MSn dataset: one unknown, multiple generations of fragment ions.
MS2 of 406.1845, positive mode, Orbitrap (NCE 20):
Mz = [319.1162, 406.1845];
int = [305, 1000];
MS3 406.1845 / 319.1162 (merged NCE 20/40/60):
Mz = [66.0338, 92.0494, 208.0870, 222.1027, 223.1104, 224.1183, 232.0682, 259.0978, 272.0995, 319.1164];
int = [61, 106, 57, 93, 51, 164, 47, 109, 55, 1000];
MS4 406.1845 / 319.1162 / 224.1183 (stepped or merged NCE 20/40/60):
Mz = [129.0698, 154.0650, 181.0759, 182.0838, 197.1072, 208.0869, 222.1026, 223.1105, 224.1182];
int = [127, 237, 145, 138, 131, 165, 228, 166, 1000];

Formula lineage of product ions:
C20H23F3N5O+, minus C4H9NO gives C16H14F3N4+
Adduct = [M+H]+
Formula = C20H22F3N5O
Smiles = Cc1cc(N2CCN(CCO)CC2)n2nc(C(F)(F)F)c(-c3ccccc3)c2n1
